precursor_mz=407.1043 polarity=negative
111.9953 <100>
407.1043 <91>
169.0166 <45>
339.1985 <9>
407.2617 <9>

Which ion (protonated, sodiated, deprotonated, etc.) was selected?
[M-H]-
Neutral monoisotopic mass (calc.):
408.1120
Formulas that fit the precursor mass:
C19H22Cl2N4O2 (-1.0 ppm), C15H25N2O7PS (-1.1 ppm), C10H24Cl2FN8O2P (-1.3 ppm), C21H23F2O2PS (-2.1 ppm), C22H23ClF2OS (-2.6 ppm); 104 CHNOPSFCl formulas within 5 ppm
Formula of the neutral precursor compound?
C19H22Cl2N4O2
Identify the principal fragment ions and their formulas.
169.0166 C7H6ClN2O-, 111.9953 C5H3ClN-
Molecular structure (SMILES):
CC(C)CC(CN(C)C(=O)c1ccncc1Cl)NC(=O)c1ccncc1Cl
MS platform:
Orbitrap ID-X
Collision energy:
NCE 20
